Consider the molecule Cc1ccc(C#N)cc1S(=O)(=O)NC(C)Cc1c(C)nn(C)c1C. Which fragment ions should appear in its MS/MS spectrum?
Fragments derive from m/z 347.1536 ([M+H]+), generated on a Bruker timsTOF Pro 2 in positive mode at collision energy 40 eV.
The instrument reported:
strong (>30%): 151.124
medium (5-30%): 109.076 123.092 124.100
weak (<5%): 82.065 94.066 95.073 110.097 111.092 136.101
